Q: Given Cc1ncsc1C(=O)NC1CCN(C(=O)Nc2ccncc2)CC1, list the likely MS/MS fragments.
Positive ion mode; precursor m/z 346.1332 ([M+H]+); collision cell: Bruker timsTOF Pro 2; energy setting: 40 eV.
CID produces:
mass/charge	Rel. Int.
84.0817	6
100.0219	2
121.0403	100
126.0013	16
226.1018	3
Collision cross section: 187.2
